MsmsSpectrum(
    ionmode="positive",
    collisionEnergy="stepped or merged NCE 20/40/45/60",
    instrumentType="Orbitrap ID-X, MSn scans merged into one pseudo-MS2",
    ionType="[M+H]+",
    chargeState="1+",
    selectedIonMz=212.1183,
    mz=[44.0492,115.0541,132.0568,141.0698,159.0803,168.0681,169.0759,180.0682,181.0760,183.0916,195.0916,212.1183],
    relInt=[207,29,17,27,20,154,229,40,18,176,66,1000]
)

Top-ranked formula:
C13H13N3
Report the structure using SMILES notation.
c1cnc2cc3c(cc2n1)C1CNCC3C1
Q: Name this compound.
Varenicline
